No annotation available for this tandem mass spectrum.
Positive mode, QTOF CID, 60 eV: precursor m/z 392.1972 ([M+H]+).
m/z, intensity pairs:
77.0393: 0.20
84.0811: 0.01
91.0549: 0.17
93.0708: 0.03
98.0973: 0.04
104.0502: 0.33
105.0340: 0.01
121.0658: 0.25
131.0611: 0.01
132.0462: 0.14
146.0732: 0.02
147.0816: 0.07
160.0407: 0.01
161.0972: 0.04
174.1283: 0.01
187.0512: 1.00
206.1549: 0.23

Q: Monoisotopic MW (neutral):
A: 391.1896
Q: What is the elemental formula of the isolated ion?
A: C23H26N3O3+
Q: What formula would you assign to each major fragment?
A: 187.0512 C10H7N2O2+; 121.0658 C8H9O+; 104.0502 C7H6N+
Q: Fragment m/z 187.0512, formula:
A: C10H7N2O2+
Q: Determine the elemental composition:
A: C23H25N3O3
Q: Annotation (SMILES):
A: C1CC(Cc2ccccc2OC)CCN1C(=O)c1nn(-c2ccccc2)cc1O
